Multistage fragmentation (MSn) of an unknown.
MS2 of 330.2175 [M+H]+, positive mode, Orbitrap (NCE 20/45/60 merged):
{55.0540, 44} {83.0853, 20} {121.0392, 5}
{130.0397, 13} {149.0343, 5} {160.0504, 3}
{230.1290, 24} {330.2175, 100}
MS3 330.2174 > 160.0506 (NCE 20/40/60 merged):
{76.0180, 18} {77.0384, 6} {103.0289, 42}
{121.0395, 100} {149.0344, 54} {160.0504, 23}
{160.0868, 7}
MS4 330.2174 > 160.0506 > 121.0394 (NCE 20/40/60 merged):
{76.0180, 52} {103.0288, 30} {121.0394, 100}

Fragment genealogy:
C19H28N3O2+ -(C11H22O)-> C8H6N3O+ -(C2HN)-> C6H5N2O+
FORMULA	C19H27N3O2
SMILES	CC(C)CC1COC(c2cccc(C3=NC(CC(C)C)CO3)n2)=N1
NAME	2,6-Bis((R)-4-isobutyl-4,5-dihydrooxazol-2-yl)pyridine
